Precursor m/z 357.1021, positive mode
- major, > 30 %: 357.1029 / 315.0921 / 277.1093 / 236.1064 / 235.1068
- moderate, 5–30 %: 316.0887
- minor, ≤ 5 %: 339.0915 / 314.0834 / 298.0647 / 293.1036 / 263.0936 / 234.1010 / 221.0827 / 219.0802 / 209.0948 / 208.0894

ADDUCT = [M+H]+
CANDIDATE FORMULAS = C13H19ClF2N2O5 (-0.7 ppm), C17H16N4O3S (+1.4 ppm), C14H26Cl2N2S2 (+9.5 ppm); 114 CHNOPSFCl formulas within 10 ppm
FORMULA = C17H16N4O3S
FRAGMENTS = 315.0921 C15H15N4O2S+; 277.1093 C16H13N4O+; 263.0936 C15H11N4O+
SMILES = CC(=O)Nc1ccc(Nc2ncnc3ccc(S(C)(=O)=O)cc23)cc1
NAME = N-{4-[(6-methanesulfonylquinazolin-4-yl)amino]phenyl}acetamide
INSTRUMENT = Bruker timsTOF Pro 2
COLLISION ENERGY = 40 eV
CCS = 192.5
